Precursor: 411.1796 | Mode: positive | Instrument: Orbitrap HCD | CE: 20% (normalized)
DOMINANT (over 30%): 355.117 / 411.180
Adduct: [M+H]+
Neutral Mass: 410.1729
Candidate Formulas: C23H21F3N4 (+1.2 ppm), C24H26O6 (-1.5 ppm), C17H23FN6O5 (+2.3 ppm), C15H31ClF3N2O3P (+2.5 ppm); 70 CHNOPSFCl formulas within 5 ppm
Formula: C24H26O6
Fragments: 355.117 C20H19O6+
Neutral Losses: C4H8 (butene) to 355.117
Class: Organoheterocyclic compounds / Benzopyrans
Np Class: Shikimates and Phenylpropanoids / Xanthones / Plant xanthones
Groups: phenol; methoxy; benzene ring; prenyl
Smiles: COc1c(O)cc2oc3cc(O)c4c(c3c(=O)c2c1CC=C(C)C)OC(C)(C)CC4
Name: 1-Isomangostin
